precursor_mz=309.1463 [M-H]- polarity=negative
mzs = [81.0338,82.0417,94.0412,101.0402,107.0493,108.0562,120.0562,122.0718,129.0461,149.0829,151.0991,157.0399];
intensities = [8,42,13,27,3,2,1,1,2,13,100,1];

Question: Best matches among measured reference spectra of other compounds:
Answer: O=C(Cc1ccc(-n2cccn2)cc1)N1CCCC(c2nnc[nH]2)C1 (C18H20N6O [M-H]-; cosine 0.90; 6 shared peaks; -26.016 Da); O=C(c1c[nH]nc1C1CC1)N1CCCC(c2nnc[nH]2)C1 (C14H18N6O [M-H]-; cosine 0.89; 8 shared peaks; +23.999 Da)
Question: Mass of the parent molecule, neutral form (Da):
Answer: 310.1542
Question: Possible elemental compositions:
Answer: C16H18N6O (-2.0 ppm), C9H23N6O4P (+5.6 ppm), C13H19FN6O2 (-5.7 ppm), C15H25ClF2O2 (+7.9 ppm); 28 CHNOPSFCl formulas within 10 ppm
Question: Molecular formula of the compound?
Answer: C16H18N6O
Question: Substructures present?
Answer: amide; benzene ring; piperidine; pyrazole
Question: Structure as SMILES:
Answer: O=C(Cc1n[nH]c2ccccc12)N1CCCC(c2nnc[nH]2)C1
Question: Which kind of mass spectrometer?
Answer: Bruker timsTOF Pro 2
Question: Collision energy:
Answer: 60 eV
Question: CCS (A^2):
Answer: 165.8
